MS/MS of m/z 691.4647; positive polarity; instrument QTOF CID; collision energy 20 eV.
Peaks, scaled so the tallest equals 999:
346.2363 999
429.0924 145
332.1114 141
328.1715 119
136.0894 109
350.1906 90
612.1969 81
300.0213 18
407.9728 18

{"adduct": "[2M+H]+", "neutral_mass": "345.2277", "precursor_ion": "C34H55N14O2+", "fragments": "346.2363 C17H28N7O+", "formula": "C17H27N7O", "smiles": "CN(C)c1ncc(CNC2CCCCC2Cc2n[nH]c(=O)n2C)cn1"}
